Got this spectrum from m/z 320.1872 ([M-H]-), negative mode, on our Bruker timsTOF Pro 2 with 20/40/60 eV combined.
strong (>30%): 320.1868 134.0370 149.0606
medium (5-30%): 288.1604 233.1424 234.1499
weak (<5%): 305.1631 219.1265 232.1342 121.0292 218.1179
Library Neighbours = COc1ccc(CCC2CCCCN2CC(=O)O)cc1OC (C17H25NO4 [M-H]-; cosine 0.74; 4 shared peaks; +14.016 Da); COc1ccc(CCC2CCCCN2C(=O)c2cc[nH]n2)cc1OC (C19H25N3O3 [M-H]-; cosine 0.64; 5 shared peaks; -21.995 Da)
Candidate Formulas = C18H27NO4 (+1.5 ppm), C11H24FN7O3 (+6.3 ppm), C18H28ClN3 (-8.4 ppm), C13H25F2N5O2 (-9.8 ppm); 17 CHNOPSFCl formulas within 10 ppm
Formula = C18H27NO4
Fragments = 288.1604 C17H22NO3-; 234.1499 C14H20NO2-; 233.1424 C14H19NO2-; 149.0606 C9H9O2-; 134.0370 C8H6O2-
Neutral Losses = CH4O (methanol) to 288.1604
Smiles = COc1ccc(CCC2CCCCN2CCC(=O)O)cc1OC
